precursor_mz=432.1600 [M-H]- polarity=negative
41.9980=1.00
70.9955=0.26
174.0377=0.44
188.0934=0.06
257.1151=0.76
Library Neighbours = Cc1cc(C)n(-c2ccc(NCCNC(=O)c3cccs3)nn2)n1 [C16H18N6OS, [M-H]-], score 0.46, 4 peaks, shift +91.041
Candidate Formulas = C21H27N3O5S (+0.3 ppm), C22H23N7OS (-2.8 ppm), C23H29Cl2N3O (-3.4 ppm), C19H32NO6PS (-3.5 ppm), C18H26ClF2N5O3 (-4.5 ppm); 78 CHNOPSFCl formulas within 5 ppm
Formula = C22H23N7OS
Fragments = 257.1151 C12H13N6O-, 174.0377 C10H8NS-, 41.9980 CNO-
Diagnostic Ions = 41.9980 = cyanate
Groups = amide, benzene ring, pyrazole, thiazole, pyrimidine
Smiles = Cc1cc(C)n(-c2cc(NCCNC(=O)c3sc(-c4ccccc4)nc3C)ncn2)n1
Instrument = Orbitrap ID-X
Collision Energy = NCE 30
